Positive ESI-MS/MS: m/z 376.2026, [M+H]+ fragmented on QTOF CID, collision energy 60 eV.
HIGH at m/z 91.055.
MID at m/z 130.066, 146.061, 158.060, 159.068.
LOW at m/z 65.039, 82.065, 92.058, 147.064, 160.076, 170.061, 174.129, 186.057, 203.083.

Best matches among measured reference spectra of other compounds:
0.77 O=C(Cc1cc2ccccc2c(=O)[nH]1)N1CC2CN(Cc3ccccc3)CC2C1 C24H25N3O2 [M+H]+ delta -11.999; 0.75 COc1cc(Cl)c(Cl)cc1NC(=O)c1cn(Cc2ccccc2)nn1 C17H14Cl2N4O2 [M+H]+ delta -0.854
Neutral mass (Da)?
375.1947
Predicted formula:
C23H25N3O2
double_bond_equivalents:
13
What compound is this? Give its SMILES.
O=C(Cn1ccc(=O)c2ccccc21)NC1CCN(Cc2ccccc2)CC1
